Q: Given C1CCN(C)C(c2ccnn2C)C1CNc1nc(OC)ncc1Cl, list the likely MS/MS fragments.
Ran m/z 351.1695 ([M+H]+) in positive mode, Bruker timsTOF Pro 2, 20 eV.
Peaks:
- 5-30%: 97.0761, 206.1650
- >30%: 110.0965, 180.1499, 192.1499, 320.1276, 351.1699
